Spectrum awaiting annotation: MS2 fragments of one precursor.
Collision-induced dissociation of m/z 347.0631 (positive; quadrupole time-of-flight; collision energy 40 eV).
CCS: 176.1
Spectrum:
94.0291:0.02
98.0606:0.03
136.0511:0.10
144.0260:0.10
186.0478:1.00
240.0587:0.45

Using [M+H]+, the arithmetic 347.0631 - 1.0073 gives 346.0558 Da for M.
125 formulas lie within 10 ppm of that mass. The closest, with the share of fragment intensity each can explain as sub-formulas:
C15H14N4O2S2 0.0 ppm, 100%
C13H8F2N8S -0.7 ppm, 100%
C14H10N4O7 +2.5 ppm, 100%
C12H12F2N4O4S +3.2 ppm, 100%
Tie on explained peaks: C12H12F2N4O4S vs C14H10N4O7. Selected C12H12F2N4O4S at +3.2 ppm, RDBE 8.
The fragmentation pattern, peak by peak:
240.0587 C10H8F2N3O2+, loss of C2H5NO2S
186.0478 C7H6F2N3O+, loss of C5H7NO3S
144.0260 C6H4F2NO+, loss of C6H9N3O3S
136.0511 C6H6N3O+, loss of C6H7F2NO3S
Interpreted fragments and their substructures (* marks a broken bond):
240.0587 *CC(*)c1nc(-c2ccc(OC(F)F)cn2)no1
144.0260 *c1ccc(OC(F)F)cn1
Note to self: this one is C(F)(F)Oc1ccc(-c2noc(C3CCN(C)S3(=O)=O)n2)nc1, C12H12F2N4O4S.
